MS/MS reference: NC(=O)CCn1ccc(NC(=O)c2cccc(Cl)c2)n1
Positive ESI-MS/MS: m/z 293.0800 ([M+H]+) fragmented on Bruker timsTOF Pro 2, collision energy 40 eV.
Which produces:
72.0450,7 104.0496,7 110.9997,16 138.9957,55 204.0331,100 222.0434,37 234.0434,6.
CCS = 168.9
